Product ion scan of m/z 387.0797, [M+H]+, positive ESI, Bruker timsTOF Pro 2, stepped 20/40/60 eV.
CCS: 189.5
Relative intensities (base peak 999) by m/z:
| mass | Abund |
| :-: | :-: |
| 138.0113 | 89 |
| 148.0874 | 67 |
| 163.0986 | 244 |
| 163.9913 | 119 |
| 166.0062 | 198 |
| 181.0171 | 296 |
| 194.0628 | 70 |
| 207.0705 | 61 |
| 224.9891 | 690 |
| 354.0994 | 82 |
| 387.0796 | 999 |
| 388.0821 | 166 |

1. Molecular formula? C17H15ClN6OS
2. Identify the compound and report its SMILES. Cc1nc2nc(SCc3nc4ccc(Cl)cc4c(=O)[nH]3)nn2c(C)c1C
